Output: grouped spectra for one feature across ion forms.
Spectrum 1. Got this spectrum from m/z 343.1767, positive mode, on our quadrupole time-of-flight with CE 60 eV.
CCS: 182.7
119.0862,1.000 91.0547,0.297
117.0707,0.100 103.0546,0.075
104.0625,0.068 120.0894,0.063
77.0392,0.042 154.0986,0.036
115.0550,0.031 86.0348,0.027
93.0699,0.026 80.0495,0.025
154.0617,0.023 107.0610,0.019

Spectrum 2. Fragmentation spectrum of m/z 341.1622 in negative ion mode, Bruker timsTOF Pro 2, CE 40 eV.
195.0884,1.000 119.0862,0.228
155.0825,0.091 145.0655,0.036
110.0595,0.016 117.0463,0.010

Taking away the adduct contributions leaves 342.1694 from 343.1767 as [M+H]+, 342.1695 from 341.1622 as [M-H]-.
1. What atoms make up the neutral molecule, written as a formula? C18H22N4O3
2. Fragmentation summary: from the [M-H]- precursor, 195.0884 C8H11N4O2-, 145.0655 C10H9O-, 119.0862 C9H11-
3. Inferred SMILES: Cc1ccc(C)c(CC(=O)N2CC3COCC3(c3nnc(N)o3)C2)c1
